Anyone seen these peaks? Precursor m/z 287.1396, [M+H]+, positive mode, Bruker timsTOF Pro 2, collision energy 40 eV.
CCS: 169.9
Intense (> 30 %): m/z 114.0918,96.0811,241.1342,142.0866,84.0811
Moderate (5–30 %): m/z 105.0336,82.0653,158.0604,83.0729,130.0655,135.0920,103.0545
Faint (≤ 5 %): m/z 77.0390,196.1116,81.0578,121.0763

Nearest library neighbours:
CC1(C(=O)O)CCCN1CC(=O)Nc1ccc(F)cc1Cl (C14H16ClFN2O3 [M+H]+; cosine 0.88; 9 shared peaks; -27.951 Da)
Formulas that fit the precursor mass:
C16H18N2O3 (+2.0 ppm), C8H22N4O5S (+4.3 ppm), C16H21ClF2 (+8.2 ppm); 31 CHNOPSFCl formulas within 10 ppm
Empirical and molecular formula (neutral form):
C16H18N2O3
Assign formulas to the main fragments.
241.1342 C15H17N2O+, 142.0866 C7H12NO2+, 114.0918 C6H12NO+, 96.0811 C6H10N+, 84.0811 C5H10N+
Key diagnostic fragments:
77.0390 = phenyl
Which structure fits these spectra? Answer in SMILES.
CC1(C(=O)O)CCCN1Cc1cc(-c2ccccc2)on1
